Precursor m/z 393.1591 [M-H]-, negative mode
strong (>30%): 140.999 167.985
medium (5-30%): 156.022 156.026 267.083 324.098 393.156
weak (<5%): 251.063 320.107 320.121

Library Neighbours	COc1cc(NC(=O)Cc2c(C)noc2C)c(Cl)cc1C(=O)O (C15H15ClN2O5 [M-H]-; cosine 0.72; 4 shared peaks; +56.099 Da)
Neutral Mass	394.1659
Formula	C20H27ClN2O4
Smiles	COc1ccc(NC(=O)CC2(CC(=O)N3CCOCC3)CCCC2)cc1Cl
Instrument	Bruker timsTOF Pro 2
Collision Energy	40 eV
Ccs	219.8
